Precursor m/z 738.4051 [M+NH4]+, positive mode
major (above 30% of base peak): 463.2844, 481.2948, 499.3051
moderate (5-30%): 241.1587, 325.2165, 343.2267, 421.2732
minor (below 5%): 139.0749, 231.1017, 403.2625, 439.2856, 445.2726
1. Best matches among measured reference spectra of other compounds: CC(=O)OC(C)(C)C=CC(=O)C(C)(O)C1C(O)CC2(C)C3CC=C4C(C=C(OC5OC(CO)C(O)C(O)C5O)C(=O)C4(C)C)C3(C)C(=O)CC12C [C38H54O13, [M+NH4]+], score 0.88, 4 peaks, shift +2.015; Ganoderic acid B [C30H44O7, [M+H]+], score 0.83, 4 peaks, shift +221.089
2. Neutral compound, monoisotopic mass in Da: 720.3721
3. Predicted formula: C38H56O13
4. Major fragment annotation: 499.3051 C30H43O6+; 481.2948 C30H41O5+; 463.2844 C30H39O4+
5. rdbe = 11
6. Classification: Steroidal glycosides
7. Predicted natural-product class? Terpenoids / Triterpenoids / Cucurbitane triterpenoids
8. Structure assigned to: Arvenin I
9. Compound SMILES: CC(=O)OC(C)(C)C=CC(=O)C(C)(O)C1C(O)CC2(C)C3CC=C4C(CC(OC5OC(CO)C(O)C(O)C5O)C(=O)C4(C)C)C3(C)C(=O)CC12C
10. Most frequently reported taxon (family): Cucurbitaceae
11. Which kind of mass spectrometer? Orbitrap ID-X
12. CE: NCE 20
